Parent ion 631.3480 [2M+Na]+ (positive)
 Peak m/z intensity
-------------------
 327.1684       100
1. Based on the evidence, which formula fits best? C17H24N2O3
2. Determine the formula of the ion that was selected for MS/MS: C34H48N4NaO6+
3. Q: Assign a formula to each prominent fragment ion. 327.1684 C17H24N2NaO3+
4. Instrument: Bruker timsTOF Pro 2
5. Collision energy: 20 eV
6. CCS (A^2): 245.7
